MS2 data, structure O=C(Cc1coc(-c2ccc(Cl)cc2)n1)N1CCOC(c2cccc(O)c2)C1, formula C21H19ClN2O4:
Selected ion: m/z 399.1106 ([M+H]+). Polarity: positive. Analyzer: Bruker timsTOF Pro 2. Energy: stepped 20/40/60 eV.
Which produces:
{91.054, 7} C7H7+ | {102.047, 8} C8H6+ | {107.050, 6} C7H7O+ | {111.000, 9} C6H4Cl+ | {137.016, 57} | {138.995, 22} | {162.092, 13} C10H12NO+ | {164.027, 15} C9H7ClN+ | {180.102, 43} C10H14NO2+ | {192.022, 14} C10H7ClNO+ | {206.082, 11} C11H12NO3+ | {220.017, 11} C11H7ClNO2+ | {263.059, 37} C13H12ClN2O2+ | {264.051, 7} | {381.101, 28} C21H18ClN2O3+ | {399.111, 100} C21H20ClN2O4+
Collision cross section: 200.1
